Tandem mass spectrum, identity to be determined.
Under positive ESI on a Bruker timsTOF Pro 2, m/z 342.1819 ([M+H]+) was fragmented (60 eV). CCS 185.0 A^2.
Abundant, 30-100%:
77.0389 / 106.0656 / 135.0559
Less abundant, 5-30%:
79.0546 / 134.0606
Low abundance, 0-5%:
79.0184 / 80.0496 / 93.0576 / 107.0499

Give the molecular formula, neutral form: C19H23N3O3
Proposed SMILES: C(=O)(O)c1ccc(C)c(NC(=O)c2cc(C3CC3)n(C(C)(C)C)n2)c1
